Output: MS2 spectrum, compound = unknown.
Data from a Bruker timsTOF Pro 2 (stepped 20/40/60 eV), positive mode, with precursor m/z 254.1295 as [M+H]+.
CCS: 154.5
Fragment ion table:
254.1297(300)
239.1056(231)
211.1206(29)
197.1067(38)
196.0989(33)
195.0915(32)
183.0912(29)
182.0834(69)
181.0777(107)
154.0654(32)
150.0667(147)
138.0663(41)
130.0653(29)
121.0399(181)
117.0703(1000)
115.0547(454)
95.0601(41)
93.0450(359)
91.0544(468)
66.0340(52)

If [M+H]+ is correct, the neutral compound is 254.1295 - 1.0073 = 253.1222 Da.
A 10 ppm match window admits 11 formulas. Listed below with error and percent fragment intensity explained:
C12H16FN3O2 -1.7 ppm, 95%
C15H15N3O +2.8 ppm, 99%
C8H12FN9 +8.9 ppm, 94%
Fragment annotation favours C15H15N3O, with a +2.8 ppm error and RDBE of 10.
Interpretation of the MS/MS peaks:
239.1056 C14H13N3O+, loss of a methyl radical (CH3)
117.0703 C9H9+, loss of C6H7N3O
115.0547 C9H7+, loss of C6H9N3O
93.0450 C5H5N2+, loss of C10H11NO
91.0544 C7H7+, loss of C8H9N3O; benzyl/tropylium
Which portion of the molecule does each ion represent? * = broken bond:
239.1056 *c1cnc(C(=O)NCC2Cc3ccccc32)cn1
117.0703 *CC1Cc2ccccc21
115.0547 *CC1Cc2ccccc21
93.0450 *c1cnc(C)cn1
Formula C15H15N3O - structure Cc1cnc(C(=O)NCC2Cc3ccccc32)cn1.
